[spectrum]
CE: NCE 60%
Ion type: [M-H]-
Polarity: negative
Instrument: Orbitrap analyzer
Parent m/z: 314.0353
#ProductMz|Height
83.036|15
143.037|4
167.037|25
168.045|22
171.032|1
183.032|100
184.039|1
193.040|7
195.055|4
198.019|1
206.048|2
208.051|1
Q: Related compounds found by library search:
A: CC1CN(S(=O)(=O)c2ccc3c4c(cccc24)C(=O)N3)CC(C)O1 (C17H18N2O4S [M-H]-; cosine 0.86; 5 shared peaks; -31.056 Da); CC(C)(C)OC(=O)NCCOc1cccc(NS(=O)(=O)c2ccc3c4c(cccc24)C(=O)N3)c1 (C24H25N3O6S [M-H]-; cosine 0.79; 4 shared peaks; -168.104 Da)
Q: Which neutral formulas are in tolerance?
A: C13H9N5O3S (-0.1 ppm), C12H17Cl2F2NS (-0.3 ppm), C9H13F3N3O2PS (+2.4 ppm); 35 CHNOPSFCl formulas within 5 ppm
Q: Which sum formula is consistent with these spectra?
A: C13H9N5O3S
Q: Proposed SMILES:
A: O=C1Nc2ccc(S(=O)(=O)Nc3ncn[nH]3)c3cccc1c23
Q: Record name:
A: 2-oxo-N-(1H-1,2,4-triazol-5-yl)-1,2-dihydrobenzo[cd]indole-6-sulfonamide
